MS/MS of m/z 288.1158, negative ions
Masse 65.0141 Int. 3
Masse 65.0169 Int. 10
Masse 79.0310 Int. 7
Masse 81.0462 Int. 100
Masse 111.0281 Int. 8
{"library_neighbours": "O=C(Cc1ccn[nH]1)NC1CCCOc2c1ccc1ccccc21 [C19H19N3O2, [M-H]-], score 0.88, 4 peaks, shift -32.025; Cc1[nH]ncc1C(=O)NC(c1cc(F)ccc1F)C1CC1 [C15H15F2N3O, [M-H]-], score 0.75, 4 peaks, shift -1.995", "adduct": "[M-H]-", "candidate_formulas": "C7H18ClF2N7O (+0.5 ppm), C15H16FN3O2 (+1.5 ppm), C13H21FNO3P (-4.3 ppm), C8H21FN3O5P (+9.7 ppm); 26 CHNOPSFCl formulas within 10 ppm", "formula": "C15H16FN3O2", "fragments": "81.0462 C4H5N2-", "rdbe": "9", "smiles": "O=C(Cc1ccn[nH]1)NC1CCCOc2cc(F)ccc21", "instrument": "Bruker timsTOF Pro 2", "collision_energy": "60 eV", "ccs": "166.1"}
